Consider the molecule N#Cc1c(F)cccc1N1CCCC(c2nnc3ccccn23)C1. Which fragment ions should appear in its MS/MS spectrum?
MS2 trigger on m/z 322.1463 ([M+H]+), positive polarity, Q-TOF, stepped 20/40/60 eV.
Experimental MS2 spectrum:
MAJOR, > 30 % at m/z 322.1481.
MODERATE, 5–30 % at m/z 163.0675, 174.1034, 189.0825, 146.0719.
MINOR, ≤ 5 % at m/z 93.0455, 158.0716, 186.1031, 172.0877, 121.0328, 133.0642, 203.0980.
